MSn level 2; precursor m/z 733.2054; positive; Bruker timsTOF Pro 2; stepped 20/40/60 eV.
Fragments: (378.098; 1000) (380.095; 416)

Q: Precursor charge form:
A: [2M+Na]+
Q: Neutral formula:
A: C19H18ClN3O2
